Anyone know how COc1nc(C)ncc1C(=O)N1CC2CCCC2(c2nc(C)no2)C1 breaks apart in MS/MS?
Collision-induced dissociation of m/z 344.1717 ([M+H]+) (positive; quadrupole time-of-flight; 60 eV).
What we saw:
68.997[3]
77.039[7]
79.054[5]
80.049[3]
81.070[6]
82.029[10]
83.024[15]
84.045[3]
91.054[5]
93.045[4]
93.070[5]
94.053[2]
95.061[6]
108.081[5]
110.097[3]
121.040[25]
123.056[9]
137.038[2]
151.051[100]
153.066[7]
Collision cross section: 184.7
